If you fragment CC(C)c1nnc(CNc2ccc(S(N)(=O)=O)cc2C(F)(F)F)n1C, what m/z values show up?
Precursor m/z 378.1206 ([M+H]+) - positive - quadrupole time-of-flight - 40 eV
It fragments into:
> 30 %	138.1032 297.1332 [C14H16F3N4+] 126.1035 [C6H12N3+] 313.1286
5–30 %	277.1271 233.0200 111.0798 338.1087 [C14H17FN5O2S+] 124.0878 282.1094 293.1217
≤ 5 %	110.0720
